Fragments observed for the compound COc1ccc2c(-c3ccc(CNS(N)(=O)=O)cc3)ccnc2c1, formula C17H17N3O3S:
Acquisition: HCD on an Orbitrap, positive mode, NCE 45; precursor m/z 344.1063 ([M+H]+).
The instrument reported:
peak	Peak m/z	RA
1	265.1342	100
2	263.1185	58
3	327.0805	16
4	235.0998	12
5	220.1000	8
6	249.1154	6
7	344.1069	4
8	248.0952	2
